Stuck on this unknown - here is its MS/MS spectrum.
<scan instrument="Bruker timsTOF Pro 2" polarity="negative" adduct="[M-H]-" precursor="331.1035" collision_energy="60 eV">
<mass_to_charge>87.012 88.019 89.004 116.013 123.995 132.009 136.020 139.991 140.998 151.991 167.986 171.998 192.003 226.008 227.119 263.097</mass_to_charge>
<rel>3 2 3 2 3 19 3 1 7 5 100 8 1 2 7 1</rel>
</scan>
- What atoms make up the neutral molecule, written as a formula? C15H19ClF2N2O2
- 2D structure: CC1CC(C(=O)Nc2ccc(OC(F)F)c(Cl)c2)CCN1C
